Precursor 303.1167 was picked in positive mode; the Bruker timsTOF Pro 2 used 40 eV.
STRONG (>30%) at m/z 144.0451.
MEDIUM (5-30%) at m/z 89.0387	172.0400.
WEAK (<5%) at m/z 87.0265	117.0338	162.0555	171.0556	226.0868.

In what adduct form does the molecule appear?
[M+H]+
Computed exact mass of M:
302.1089
Q: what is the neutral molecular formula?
C16H18N2O2S
Which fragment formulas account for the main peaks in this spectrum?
172.0400 C10H6NO2+, 144.0451 C9H6NO+
In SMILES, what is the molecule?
C1(C)(C)CN(C(=O)c2cc3ccccc3c(=O)[nH]2)CCS1
